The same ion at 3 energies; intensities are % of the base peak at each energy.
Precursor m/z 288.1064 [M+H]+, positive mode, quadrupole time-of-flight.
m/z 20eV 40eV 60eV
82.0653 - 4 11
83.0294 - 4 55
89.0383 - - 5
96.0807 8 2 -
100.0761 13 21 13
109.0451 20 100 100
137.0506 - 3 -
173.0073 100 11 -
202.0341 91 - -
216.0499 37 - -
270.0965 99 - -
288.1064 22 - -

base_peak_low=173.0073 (C7H6FO2S+); base_peak_high=109.0451 (C7H6F+)
Q: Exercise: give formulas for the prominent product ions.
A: 270.0965 C13H17FNO2S+, 216.0499 C9H11FNO2S+, 202.0341 C8H9FNO2S+, 173.0073 C7H6FO2S+, 109.0451 C7H6F+, 100.0761 C5H10NO+, 82.0653 C5H8N+
Q: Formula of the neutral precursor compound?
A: C13H18FNO3S
Q: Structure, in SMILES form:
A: Cc1cc(F)ccc1S(=O)(=O)N1CCC(O)CC1C
